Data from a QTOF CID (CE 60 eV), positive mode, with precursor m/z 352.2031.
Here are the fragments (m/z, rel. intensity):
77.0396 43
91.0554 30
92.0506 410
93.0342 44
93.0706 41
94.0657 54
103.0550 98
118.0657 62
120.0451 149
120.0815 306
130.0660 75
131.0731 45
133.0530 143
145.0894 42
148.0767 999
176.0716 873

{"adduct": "[M+H]+", "formula": "C21H25N3O2", "precursor_ion": "C21H26N3O2+", "rdbe": "11", "groups": "amide; aniline nitrogen; benzene ring", "smiles": "c1(NC(=O)CC)cccc(C(=O)NCC(C)N2CCc3ccccc32)c1"}
